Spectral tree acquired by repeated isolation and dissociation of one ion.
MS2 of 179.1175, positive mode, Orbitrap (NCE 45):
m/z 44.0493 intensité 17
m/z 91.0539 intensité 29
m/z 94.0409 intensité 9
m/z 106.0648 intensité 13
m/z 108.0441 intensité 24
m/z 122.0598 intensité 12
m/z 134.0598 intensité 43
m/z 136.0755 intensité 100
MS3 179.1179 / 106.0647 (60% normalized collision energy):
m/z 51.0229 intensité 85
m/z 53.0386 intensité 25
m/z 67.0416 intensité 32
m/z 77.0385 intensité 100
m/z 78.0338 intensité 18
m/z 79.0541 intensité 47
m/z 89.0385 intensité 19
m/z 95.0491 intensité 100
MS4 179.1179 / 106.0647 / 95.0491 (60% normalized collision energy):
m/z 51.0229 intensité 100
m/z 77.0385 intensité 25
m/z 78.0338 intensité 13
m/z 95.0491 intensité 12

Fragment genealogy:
C10H15N2O+, minus C3H7NO gives C7H8N+
{"adduct": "[M+H]+", "formula": "C10H14N2O", "smiles": "Oc1ccc(N2CCNCC2)cc1", "name": "1-(4-Hydroxyphenyl)piperazine"}
